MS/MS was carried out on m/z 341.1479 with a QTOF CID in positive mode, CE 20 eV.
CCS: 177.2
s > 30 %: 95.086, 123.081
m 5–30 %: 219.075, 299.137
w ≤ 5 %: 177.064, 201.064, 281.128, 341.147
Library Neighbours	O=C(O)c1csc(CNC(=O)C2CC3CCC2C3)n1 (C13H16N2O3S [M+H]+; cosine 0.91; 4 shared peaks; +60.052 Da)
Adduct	[M+H]+
Candidate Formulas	C17H19F3N2O2 (+2.2 ppm), C10H16F4N8O (+6.8 ppm), C20H16N6 (-8.9 ppm); 61 CHNOPSFCl formulas within 10 ppm
Formula	C17H19F3N2O2
Fragments	299.137 C15H18F3N2O+; 219.075 C9H10F3N2O+; 95.086 C7H11+
Smiles	CC(=O)Nc1ccc(C(F)(F)F)cc1NC(=O)C1CC2CCC1C2
